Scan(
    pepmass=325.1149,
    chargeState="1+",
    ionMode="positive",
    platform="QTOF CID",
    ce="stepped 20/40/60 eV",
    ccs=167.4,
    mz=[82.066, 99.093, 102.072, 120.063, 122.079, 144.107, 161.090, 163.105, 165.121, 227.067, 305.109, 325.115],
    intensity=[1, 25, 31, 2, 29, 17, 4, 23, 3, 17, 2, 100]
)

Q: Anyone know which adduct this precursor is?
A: [M+H]+
Q: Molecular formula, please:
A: C11H18F2N4O3S
Q: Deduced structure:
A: Cc1onc(N)c1S(=O)(=O)N1CCN(CC(C)(F)F)CC1
